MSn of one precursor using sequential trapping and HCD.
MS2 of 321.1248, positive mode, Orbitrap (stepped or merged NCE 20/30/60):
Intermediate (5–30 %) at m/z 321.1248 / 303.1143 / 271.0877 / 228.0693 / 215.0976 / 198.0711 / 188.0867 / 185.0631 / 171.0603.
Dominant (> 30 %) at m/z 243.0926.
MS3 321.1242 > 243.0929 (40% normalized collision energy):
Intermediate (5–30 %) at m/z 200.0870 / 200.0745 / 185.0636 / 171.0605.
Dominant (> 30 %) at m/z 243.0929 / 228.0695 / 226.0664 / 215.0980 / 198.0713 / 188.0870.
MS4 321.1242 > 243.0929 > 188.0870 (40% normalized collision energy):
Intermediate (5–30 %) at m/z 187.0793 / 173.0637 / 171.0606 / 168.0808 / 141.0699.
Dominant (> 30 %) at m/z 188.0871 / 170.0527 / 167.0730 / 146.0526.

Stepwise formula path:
C16H18FN2O4+ -(C2H6O3)-> C14H12FN2O+ -(C2HNO)-> C12H11FN+
{"adduct": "[M+H]+", "formula": "C16H17FN2O4", "smiles": "COC(=O)C1C(c2cccc(F)c2)c2c([nH][nH]c2=O)CC1(C)O"}
